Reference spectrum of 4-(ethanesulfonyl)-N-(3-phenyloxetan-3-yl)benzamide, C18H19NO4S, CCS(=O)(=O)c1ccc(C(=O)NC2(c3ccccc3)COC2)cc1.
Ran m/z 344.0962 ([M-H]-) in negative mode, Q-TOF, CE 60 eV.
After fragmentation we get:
mid-size peaks (5-30%): 76.032 [C6H4-]; 90.047 [C7H6-]; 118.042 [C8H6O-]; 154.009 [C7H6O2S-]; 169.034 [C8H9O2S-]; 220.077 [C15H10NO-]
big peaks (above 30% of base peak): 93.002 [C2H5O2S-]; 139.994 [C6H4O2S-]
Collision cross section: 186.4
